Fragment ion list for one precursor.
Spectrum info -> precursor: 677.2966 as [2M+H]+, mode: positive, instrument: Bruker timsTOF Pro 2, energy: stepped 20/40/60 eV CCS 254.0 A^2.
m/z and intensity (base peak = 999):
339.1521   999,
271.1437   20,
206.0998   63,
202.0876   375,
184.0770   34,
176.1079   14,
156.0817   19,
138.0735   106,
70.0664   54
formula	C17H20F2N2O3
smiles	O=C1Cc2cc(CCCC(=O)N3CCC(OC(F)F)C3)ccc2N1
name	5-{4-[(3S)-3-(difluoromethoxy)pyrrolidin-1-yl]-4-oxobutyl}-2,3-dihydro-1H-indol-2-one
